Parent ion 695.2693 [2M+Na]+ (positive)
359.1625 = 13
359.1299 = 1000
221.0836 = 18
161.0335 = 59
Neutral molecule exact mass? 336.1398
Formula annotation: C16H18F2N4O2
What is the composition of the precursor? C32H36F4N8NaO4+
Chemical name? 4-(2,5-difluorophenyl)-N-[(5-methyl-1,3-oxazol-4-yl)methyl]piperazine-1-carboxamide
Which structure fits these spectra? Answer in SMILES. Cc1ocnc1CNC(=O)N1CCN(c2cc(F)ccc2F)CC1
Instrument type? Bruker timsTOF Pro 2
Which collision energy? 60 eV
Collision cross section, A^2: 260.6
